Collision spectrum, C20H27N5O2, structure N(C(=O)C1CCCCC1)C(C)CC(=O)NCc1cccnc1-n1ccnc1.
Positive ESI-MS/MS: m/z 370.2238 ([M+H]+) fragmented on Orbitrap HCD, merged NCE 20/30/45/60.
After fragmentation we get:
ions <- data.frame(MZ = c(44.0493, 55.0540, 83.0852, 86.0598, 88.0390, 99.0550, 108.0441, 119.0853, 131.0603, 149.0710, 158.0711, 168.1130, 175.0978, 199.0977, 203.1178, 217.1085, 237.1343, 243.1242, 260.1504, 370.2234),
  intensity = c(13, 47, 53, 5, 10, 40, 9, 9, 7, 8, 48, 13, 36, 19, 100, 21, 12, 23, 96, 57))
